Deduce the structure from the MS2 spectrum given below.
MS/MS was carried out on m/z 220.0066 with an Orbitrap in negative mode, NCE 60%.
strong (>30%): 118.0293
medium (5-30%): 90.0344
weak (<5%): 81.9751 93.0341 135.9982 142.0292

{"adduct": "[M-H]-", "formula": "C10H7NO3S", "smiles": "O=C(O)c1csc(-c2ccc(O)cc2)n1"}
